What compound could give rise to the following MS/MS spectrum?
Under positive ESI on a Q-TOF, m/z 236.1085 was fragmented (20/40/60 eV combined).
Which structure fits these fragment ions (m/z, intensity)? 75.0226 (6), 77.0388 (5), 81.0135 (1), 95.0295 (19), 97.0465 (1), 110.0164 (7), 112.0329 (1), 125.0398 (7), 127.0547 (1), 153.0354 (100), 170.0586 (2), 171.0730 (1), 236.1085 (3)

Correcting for [M+H-H2O]+, the parent compound comes out at 236.1085 + 17.0033 = 253.1118 Da.
For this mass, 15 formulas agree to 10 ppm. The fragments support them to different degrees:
C6H16FN7OS -1.3 ppm, 90%
C13H16FNO3 +1.4 ppm, 98%
C7H17FN5O2P +5.5 ppm, 96%
Top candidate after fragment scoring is C13H16FNO3 at +1.4 ppm with RDBE 6.
Working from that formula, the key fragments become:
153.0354 C8H6FO2+, loss of C5H9N
125.0398 C7H6FO+, loss of C6H9NO
110.0164 C6H3FO+, loss of C7H12NO
95.0295 C6H4F+, loss of C7H11NO2
75.0226 C6H3+, loss of C7H12FNO2
Substructure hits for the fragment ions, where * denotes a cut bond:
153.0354 *C(=O)c1ccc(OC)c(F)c1
125.0398 *c1ccc(OC)c(F)c1
110.0164 *Oc1ccc(*)cc1F
95.0295 *c1ccc(*)c(F)c1
Identified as COc1ccc(C(=O)NC2CC(C)(O)C2)cc1F (molecular formula C13H16FNO3).
